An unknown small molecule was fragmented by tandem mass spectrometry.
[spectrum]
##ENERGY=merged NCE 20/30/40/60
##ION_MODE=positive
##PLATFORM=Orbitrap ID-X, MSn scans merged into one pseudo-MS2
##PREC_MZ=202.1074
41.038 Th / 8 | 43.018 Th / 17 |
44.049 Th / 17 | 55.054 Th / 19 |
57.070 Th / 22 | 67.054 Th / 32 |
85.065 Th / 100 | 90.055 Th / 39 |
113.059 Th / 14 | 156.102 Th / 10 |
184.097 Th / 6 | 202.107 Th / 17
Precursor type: [M+H]+
What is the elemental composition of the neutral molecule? C9H15NO4
Structure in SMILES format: CC(NC(=O)C1CCOCC1)C(=O)O
